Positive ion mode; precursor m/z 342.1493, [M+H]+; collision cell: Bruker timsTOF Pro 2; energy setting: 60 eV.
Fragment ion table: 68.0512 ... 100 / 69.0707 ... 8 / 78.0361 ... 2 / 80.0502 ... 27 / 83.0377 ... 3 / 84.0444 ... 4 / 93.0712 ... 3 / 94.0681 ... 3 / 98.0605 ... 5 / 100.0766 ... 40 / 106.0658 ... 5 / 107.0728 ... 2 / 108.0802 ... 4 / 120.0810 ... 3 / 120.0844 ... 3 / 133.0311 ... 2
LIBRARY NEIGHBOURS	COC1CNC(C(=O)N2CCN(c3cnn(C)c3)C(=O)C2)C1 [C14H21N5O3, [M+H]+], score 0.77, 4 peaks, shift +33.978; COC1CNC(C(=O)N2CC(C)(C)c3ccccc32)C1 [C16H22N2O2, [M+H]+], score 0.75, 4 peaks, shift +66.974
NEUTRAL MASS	341.1409
FORMULA	C15H23N3O4S
PRECURSOR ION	C15H24N3O4S+
FRAGMENTS	100.0766 C5H10NO+, 80.0502 C5H6N+, 68.0512 C4H6N+
SMILES	COC1CC(c2nc(C3CC3)no2)N(S(=O)(=O)CCC2CC2)C1
